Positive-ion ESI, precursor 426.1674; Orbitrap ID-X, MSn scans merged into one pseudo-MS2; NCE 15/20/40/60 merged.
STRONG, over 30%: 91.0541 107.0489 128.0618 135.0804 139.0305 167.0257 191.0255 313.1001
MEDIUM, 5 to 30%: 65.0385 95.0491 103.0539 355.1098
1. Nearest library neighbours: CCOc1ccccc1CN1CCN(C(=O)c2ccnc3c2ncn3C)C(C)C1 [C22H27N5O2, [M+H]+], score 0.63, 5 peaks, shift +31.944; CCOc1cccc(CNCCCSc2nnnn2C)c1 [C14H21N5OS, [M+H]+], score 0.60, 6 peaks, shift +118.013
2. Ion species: [M+NH4]+
3. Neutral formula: C21H25ClO6
4. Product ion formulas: 313.1001 C19H18ClO2+, 191.0255 C11H8ClO+, 167.0257 C9H8ClO+, 139.0305 C8H8Cl+, 135.0804 C9H11O+, 107.0489 C7H7O+, 91.0541 C7H7+, 65.0385 C5H5+
5. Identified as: Dapagliflozin
6. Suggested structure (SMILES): CCOc1ccc(Cc2cc(C3OC(CO)C(O)C(O)C3O)ccc2Cl)cc1
